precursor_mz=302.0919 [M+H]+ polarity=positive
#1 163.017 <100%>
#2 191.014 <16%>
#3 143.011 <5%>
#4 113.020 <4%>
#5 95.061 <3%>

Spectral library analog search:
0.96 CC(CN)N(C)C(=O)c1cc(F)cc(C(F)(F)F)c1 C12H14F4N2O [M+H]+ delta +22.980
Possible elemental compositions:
C15H15ClF3N (+0.4 ppm), C13H11F4N3O (+2.7 ppm), C11H11N9S (-3.9 ppm); 45 CHNOPSFCl formulas within 10 ppm
Which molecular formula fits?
C13H11F4N3O
Determine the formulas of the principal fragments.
163.017 C7H3F4+, 143.011 C7H2F3+
Rings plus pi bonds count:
8
Functional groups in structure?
amide, benzene ring, pyrazole, trifluoromethyl, aryl fluoride
Propose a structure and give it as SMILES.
Cc1n[nH]c(C)c1NC(=O)c1ccc(F)c(C(F)(F)F)c1
Instrument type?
Bruker timsTOF Pro 2
Energy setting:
60 eV
Collision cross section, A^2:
173.5
